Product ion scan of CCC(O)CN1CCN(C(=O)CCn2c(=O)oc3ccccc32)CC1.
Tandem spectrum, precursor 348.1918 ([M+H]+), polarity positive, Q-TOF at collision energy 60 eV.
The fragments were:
77.0389 | 86 [C6H5+] / 82.0655 | 7 [C5H8N+] / 97.0762 | 3 [C5H9N2+] / 98.0604 | 7 [C5H8NO+] / 98.0969 | 10 [C6H12N+] / 99.0920 | 5 [C5H11N2+] / 104.0500 | 21 [C7H6N+] / 124.0761 | 10 [C7H10NO+] / 136.0398 | 41 [C7H6NO2+] / 141.1390 | 8 [C8H17N2+] / 148.0399 | 100 [C8H6NO2+] / 170.1182 | 4 [C9H16NO2+]
